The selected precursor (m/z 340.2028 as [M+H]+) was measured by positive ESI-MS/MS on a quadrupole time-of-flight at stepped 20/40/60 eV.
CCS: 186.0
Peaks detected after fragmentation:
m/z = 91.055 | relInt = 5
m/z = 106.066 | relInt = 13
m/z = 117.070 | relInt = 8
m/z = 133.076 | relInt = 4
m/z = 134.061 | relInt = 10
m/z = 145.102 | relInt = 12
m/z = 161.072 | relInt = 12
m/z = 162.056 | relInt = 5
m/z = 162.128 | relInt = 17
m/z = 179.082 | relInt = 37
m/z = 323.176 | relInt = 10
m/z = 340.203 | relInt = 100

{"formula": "C20H25N3O2", "groups": "amide, secondary amine, benzene ring, piperidine, pyrrolidine", "smiles": "CC1C(c2ccccc2)CCN1C(=O)c1ncoc1C1CCNCC1"}
